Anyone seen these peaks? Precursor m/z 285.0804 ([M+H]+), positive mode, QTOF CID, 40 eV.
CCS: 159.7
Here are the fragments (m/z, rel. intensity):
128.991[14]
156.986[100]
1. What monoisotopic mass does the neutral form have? 284.0728
2. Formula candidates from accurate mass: C13H14ClFN2O2 (+1.2 ppm), C9H7F3N8 (-5.1 ppm), C7H14F5N2O2P (+6.4 ppm); 38 CHNOPSFCl formulas within 10 ppm
3. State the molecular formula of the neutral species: C13H14ClFN2O2
4. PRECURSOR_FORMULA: C13H15ClFN2O2+
5. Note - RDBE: 7
6. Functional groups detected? amide; benzene ring; pyrrolidine; aryl fluoride; aryl chloride
7. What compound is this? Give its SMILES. CC1CN(C(=O)c2ccc(Cl)cc2F)CC1C(N)=O
